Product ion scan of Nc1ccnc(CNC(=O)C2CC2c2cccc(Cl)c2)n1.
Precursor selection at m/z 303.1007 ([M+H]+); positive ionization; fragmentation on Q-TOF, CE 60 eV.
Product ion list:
115.0549	100	C9H7+
144.0576	92
116.0627	75	C9H8+
96.0567	17	C4H6N3+
126.0475	11	C10H6+
81.0459	9	C4H5N2+
125.0829	9	C5H9N4+
161.0158	7	C10H6Cl+
Ion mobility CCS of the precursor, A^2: 180.1
